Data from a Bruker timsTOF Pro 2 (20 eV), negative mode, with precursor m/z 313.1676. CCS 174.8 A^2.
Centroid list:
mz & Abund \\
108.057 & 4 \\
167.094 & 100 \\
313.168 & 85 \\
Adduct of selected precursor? [M-H]-. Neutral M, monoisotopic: 314.1743. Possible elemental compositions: C10H22N10S (-0.3 ppm), C17H22N4O2 (+1.9 ppm), C11H24F2N4O4 (-5.4 ppm), C13H28ClFN2O3 (-7.6 ppm); 28 CHNOPSFCl formulas within 10 ppm. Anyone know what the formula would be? C17H22N4O2. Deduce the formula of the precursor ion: C17H21N4O2-. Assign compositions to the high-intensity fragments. 167.094 C7H11N4O-; 108.057 C5H6N3-. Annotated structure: Cc1ccc(C)c(CC(=O)NCC2CCC(c3ncn[nH]3)O2)c1. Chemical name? 2-(2,5-dimethylphenyl)-N-{[(2R,5S)-5-(1H-1,2,4-triazol-5-yl)oxolan-2-yl]methyl}acetamide.
